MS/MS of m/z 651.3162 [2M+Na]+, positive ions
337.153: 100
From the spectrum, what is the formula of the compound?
C18H22N2O3
Give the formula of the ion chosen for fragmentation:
C36H44N4NaO6+
Annotated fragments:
337.153 C18H22N2NaO3+
Instrument:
Bruker timsTOF Pro 2
Energy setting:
20 eV
CCS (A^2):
256.4
